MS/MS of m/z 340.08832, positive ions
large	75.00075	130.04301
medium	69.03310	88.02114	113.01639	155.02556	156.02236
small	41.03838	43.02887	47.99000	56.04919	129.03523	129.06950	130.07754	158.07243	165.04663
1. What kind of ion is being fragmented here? [M+H]+
2. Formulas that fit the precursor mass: C9H17ClF3N3O5 (+0.5 ppm), C15H18ClN3O2S (+0.6 ppm), C10H13ClF3N7O (-3.5 ppm); 47 CHNOPSFCl formulas within 5 ppm
3. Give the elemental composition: C15H18ClN3O2S
4. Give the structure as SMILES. CCc1nnc(NC(=O)CCCOc2ccc(Cl)cc2C)s1
5. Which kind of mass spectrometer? Orbitrap ID-X
6. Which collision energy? 60% (normalized)
